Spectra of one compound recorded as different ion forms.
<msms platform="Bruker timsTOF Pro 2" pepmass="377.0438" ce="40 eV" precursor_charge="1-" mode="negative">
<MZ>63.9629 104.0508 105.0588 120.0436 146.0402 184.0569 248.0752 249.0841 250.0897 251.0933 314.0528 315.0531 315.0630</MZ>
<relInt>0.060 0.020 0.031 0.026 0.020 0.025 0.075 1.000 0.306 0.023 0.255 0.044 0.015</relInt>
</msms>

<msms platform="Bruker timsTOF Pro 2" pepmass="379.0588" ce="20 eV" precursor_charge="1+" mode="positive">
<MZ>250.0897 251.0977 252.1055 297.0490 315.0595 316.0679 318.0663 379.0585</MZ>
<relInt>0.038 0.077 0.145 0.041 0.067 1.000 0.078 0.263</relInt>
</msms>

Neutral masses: 378.0511 from 377.0438 as [M-H]-, 378.0515 from 379.0588 as [M+H]+.
{"formula": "C17H15FN2O3S2", "fragments": "from the [M+H]+ precursor, 316.0679 C16H13FN2O2S+, 315.0595 C16H12FN2O2S+, 297.0490 C16H10FN2OS+", "smiles": "CS(=O)Cc1cccc(NS(=O)(=O)c2ccc(F)c3ncccc23)c1"}
